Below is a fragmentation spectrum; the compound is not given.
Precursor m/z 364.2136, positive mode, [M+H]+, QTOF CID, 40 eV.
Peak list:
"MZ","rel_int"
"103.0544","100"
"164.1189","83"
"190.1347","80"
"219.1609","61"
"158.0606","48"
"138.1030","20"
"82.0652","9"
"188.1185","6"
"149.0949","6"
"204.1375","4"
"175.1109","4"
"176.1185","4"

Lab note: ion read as [M+H]+, so M = 364.2136 - 1.0073 = 363.2063 Da.
Formula: C21H25N5O, +1.1 ppm, RDBE 12 (one of 32 candidates at 10 ppm).
Diagnostic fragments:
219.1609 C12H19N4+, loss of C9H7NO
190.1347 C11H16N3+, loss of C10H10N2O
188.1185 C11H14N3+, loss of C10H12N2O
164.1189 C9H14N3+, loss of C12H12N2O
158.0606 C10H8NO+, loss of C11H18N4
138.1030 C7H12N3+, loss of C14H14N2O
82.0652 C5H8N+, loss of C16H18N4O
Top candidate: 2-{4-[(5-phenyl-1,3-oxazol-2-yl)methyl]piperazin-1-yl}-4-(propan-2-yl)pyrimidine, C21H25N5O, SMILES CC(C)c1ccnc(N2CCN(Cc3ncc(-c4ccccc4)o3)CC2)n1
